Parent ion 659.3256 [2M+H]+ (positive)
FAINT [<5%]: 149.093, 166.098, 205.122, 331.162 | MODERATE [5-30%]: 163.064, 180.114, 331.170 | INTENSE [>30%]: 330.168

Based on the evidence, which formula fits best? C15H19N7O2. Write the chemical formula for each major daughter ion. 330.168 C15H20N7O2+; 180.114 C9H14N3O+. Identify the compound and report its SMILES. COCc1nc(C)cc(N(C)Cc2nnc3c(=O)n(C)ccn23)n1. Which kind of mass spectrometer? Bruker timsTOF Pro 2. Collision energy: 20/40/60 eV combined. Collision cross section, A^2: 296.2.
